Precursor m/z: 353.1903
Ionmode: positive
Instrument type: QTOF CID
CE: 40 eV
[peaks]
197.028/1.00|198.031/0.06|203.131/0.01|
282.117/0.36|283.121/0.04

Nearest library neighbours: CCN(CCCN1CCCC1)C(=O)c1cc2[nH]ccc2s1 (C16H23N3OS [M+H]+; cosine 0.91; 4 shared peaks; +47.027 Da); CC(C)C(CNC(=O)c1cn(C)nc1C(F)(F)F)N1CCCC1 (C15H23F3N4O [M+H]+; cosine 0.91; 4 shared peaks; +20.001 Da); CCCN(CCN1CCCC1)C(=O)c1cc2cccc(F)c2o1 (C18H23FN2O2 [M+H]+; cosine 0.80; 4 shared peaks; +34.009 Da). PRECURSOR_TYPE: [M+H]+. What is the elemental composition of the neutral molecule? C18H28N2O3S. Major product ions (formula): 282.117 C14H20NO3S+, 197.028 C9H9O3S+. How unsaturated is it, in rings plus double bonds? 6. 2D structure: CCN(CCCN1CCCC1)C(=O)c1ccc(C)c(S(C)(=O)=O)c1. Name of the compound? N-ethyl-3-methanesulfonyl-4-methyl-N-[3-(pyrrolidin-1-yl)propyl]benzamide.
